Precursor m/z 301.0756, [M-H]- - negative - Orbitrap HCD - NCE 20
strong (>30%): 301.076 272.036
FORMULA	C14H14N4O2S
PRECURSOR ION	C14H13N4O2S-
FRAGMENTS	272.036 C12H8N4O2S-
GROUPS	amide, benzene ring, pyrazole, thiazole
SMILES	CCOc1ccc2nc(NC(=O)c3ccnn3C)sc2c1
